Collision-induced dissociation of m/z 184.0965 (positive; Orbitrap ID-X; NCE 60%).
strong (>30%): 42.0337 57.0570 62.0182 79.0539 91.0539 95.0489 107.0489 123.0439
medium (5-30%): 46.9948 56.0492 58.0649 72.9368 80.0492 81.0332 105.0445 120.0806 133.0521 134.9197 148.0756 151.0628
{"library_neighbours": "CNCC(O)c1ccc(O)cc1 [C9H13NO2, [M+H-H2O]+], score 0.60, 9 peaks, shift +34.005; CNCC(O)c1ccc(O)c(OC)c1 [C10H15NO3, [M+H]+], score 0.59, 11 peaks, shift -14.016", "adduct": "[M+H]+", "neutral_mass": "183.0895", "formula": "C9H13NO3", "fragments": "123.0439 C7H7O2+, 107.0489 C7H7O+, 57.0570 C3H7N+", "diagnostic_ions": "91.0539 = benzyl/tropylium", "class": "Benzenoids > Phenols", "np_class": "Alkaloids; Tyrosine alkaloids", "smiles": "CNCC(O)c1ccc(O)c(O)c1", "name": "DL-Adrenaline", "reported_from": "Vicia faba, Homo sapiens, Hemidesmus indicus"}
